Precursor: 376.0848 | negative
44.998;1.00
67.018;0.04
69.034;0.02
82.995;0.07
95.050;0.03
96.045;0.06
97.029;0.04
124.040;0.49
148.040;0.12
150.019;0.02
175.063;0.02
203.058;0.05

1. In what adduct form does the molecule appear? [M+HCOO]-
2. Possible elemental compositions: C17H14FNO5 (+3.0 ppm), C17H17NO4S (-3.7 ppm), C13H13N7O2S (+4.4 ppm); 36 CHNOPSFCl formulas within 5 ppm
3. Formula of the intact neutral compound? C17H17NO4S
4. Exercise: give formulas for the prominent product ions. 124.040 C6H6NO2-, 96.045 C5H6NO-, 82.995 C4H3S-
5. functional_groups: amide; alcohol; furan; thiophene
6. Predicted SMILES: Cc1cc(C(=O)NCC(O)(c2ccoc2)c2cccs2)c(C)o1
7. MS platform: Orbitrap ID-X
8. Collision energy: NCE 60
